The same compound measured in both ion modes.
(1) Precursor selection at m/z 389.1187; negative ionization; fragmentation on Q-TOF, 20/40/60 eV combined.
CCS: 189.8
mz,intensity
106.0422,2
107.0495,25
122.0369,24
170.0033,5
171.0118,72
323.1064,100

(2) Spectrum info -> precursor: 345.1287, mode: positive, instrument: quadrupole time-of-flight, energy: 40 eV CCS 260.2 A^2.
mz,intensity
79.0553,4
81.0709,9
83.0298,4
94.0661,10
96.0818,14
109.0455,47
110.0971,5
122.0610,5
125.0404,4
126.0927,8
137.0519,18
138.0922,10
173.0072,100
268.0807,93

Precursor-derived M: 344.1205 from 389.1187 as [M+HCOO]-, 344.1214 from 345.1287 as [M+H]+.
State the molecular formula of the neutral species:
C15H21FN2O4S
Assign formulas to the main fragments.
from the [M+HCOO]- precursor, 323.1064 C15H19N2O4S-, 122.0369 C7H6O2-, 107.0495 C7H7O-
SMILES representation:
CNC(=O)CC1(O)CCCN(S(=O)(=O)c2c(C)cccc2F)C1
